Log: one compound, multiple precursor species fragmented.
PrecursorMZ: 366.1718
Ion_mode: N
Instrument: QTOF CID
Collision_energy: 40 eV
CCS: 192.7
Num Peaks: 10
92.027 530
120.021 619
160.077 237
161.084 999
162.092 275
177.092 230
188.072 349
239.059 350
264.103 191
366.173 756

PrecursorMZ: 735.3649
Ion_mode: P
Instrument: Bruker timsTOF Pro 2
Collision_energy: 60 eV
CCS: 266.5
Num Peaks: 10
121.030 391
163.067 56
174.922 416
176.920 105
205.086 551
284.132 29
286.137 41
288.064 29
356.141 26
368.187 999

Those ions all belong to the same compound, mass 367.1791 from 366.1718 as [M-H]-; 367.1788 from 735.3649 as [2M+H]+.
Question: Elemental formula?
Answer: C22H25NO4
Question: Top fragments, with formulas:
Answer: from the [2M+H]+ precursor, 368.187 C22H26NO4+; 205.086 C12H13O3+; 121.030 C7H5O2+
Question: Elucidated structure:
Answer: CC1CCN(C(=O)c2ccc(OC3CCOCC3)cc2)c2c(O)cccc21
